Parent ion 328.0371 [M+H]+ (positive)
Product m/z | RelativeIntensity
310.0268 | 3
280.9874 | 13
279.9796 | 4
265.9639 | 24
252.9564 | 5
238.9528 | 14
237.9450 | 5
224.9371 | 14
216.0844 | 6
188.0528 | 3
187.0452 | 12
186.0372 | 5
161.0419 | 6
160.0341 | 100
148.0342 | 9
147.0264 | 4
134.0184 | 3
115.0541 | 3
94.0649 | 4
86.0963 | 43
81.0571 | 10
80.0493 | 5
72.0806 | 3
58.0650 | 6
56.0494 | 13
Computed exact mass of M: 327.0292
Deduce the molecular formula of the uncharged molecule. C14H18BrNOS
Putative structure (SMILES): CCN(CC)CC(O)c1cc2cc(Br)ccc2s1
MS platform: Orbitrap ID-X
CE: NCE 60%
